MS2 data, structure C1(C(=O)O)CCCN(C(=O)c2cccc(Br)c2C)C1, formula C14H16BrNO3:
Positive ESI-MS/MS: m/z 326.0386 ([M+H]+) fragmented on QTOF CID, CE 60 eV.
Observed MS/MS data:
	(89.039,26%) = C7H5+
	(90.047,52%) = C7H6+
	(168.965,100%) = C7H6Br+
	(196.960,16%) = C8H6BrO+
CCS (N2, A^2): 161.5
